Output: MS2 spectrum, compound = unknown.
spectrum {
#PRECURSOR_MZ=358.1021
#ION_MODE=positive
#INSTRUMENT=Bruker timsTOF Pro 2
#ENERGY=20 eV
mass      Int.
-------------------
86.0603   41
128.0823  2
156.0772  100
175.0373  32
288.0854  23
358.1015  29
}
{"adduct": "[M+H]+", "formula": "C15H14F3N3O4", "smiles": "C1OCCN(C(=O)Cc2cccc(OC(F)(F)F)c2)C1c1ncon1"}
